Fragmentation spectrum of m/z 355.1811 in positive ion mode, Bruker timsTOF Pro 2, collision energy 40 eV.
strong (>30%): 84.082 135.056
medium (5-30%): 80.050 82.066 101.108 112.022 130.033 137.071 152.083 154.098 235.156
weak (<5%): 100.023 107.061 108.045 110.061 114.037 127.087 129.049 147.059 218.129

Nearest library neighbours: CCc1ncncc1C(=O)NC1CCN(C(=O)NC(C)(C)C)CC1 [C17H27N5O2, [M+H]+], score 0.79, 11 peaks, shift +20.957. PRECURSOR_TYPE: [M+H]+. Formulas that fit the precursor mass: C16H26N4O3S (+3.6 ppm), C11H24F2N8OS (-6.7 ppm), C20H28ClFO2 (-6.7 ppm); 48 CHNOPSFCl formulas within 10 ppm. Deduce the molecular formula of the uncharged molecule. C16H26N4O3S. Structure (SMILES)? C1CN(S(=O)(=O)C(C)(C)C)CCC1NC(=O)c1cncnc1CC. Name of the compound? 4-ethyl-N-[1-(2-methylpropane-2-sulfonyl)piperidin-4-yl]pyrimidine-5-carboxamide.
